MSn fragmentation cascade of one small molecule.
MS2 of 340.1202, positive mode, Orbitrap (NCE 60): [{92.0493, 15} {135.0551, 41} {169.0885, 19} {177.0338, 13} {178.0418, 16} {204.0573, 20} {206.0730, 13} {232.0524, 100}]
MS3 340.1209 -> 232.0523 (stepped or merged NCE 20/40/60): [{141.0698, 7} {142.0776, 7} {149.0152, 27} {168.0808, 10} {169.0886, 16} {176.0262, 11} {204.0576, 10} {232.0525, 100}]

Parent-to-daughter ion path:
C19H19ClN3O+ -(C6H8N2)-> C13H11ClNO+
Adduct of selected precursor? [M+H]+. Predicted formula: C19H18ClN3O. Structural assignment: c1(-c2cc(C(=O)NCc3cccnc3)n(CC)c2)ccc(Cl)cc1. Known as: 4-(4-CHLOROPHENYL)-1-ETHYL-N-[(PYRIDIN-3-YL)METHYL]-1H-PYRROLE-2-CARBOXAMIDE.
